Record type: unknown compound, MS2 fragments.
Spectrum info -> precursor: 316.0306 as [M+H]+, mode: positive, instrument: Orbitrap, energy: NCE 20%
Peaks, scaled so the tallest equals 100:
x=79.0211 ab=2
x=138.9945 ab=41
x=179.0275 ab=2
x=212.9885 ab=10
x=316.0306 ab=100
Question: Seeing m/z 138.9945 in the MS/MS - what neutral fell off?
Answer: C8H7N3S
Question: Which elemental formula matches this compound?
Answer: C15H10ClN3OS
Question: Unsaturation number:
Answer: 12
Question: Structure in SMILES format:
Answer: c1(Cl)ccccc1C(=O)Nc1nc(-c2ccccc2)ns1
